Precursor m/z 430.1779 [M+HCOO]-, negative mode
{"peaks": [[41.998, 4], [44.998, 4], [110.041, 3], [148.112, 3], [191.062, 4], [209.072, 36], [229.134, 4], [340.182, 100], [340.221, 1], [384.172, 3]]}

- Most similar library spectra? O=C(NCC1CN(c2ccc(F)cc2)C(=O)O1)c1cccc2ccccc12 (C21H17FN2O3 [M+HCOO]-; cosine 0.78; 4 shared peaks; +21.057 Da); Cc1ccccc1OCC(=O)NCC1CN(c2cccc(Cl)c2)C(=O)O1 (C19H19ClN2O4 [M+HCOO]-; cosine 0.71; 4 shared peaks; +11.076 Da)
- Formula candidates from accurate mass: C19H26F3N3S (-0.7 ppm), C16H25ClFN7O (+1.0 ppm), C21H24FN3O3 (-1.2 ppm), C13H26ClF2N7O2 (-2.0 ppm), C15H29ClFN3O5 (+4.5 ppm); 38 CHNOPSFCl formulas within 5 ppm
- Top-ranked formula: C21H24FN3O3
- Deduce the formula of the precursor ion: C22H25FN3O5-
- Are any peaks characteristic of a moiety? 41.998 = cyanate
- From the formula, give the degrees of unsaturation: 11
- Groups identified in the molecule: urea, carbamate, benzene ring, aryl fluoride
- Assigned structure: CC(C)(C)c1ccc(NC(=O)NCC2CN(c3ccc(F)cc3)C(=O)O2)cc1
- Which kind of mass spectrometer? Orbitrap ID-X
- Energy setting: 20% (normalized)
